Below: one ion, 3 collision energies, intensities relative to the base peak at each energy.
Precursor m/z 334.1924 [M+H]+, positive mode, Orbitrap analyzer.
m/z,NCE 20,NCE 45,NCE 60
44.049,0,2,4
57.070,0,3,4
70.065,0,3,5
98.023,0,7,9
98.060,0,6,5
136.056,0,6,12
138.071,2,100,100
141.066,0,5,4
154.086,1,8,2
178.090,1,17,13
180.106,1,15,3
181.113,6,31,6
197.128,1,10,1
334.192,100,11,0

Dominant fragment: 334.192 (C18H25FN3O2+) at low energy, 138.071 (C8H9FN+) at high energy.
Peak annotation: 197.128 C10H17N2O2+, 181.113 C10H14FN2+, 180.106 C10H13FN2+, 178.090 C10H11FN2+, 138.071 C8H9FN+, 136.056 C8H7FN+. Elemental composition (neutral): C18H24FN3O2. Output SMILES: CC(C)CN1C(=O)CC(N2CCN(c3ccc(F)cc3)CC2)C1=O.
